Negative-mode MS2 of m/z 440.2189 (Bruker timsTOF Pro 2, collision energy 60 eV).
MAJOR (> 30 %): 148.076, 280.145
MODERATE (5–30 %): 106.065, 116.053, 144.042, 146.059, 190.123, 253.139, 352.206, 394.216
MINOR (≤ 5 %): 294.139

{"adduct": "[M+HCOO]-", "neutral_mass": "395.2209", "candidate_formulas": "C23H29N3O3 (-0.5 ppm), C11H29F4N9S (+1.1 ppm), C18H30ClN7O (+1.7 ppm), C13H27F6N7 (-6.4 ppm), C11H26F5N9O (+6.7 ppm); 53 CHNOPSFCl formulas within 10 ppm", "formula": "C23H29N3O3", "neutral_losses": "CH2O2 (formic acid from the adduct) to 394.216", "smiles": "CC(=O)Nc1cc(C(=O)NCc2cccc(CN3CCOC(C)C3)c2)ccc1C"}
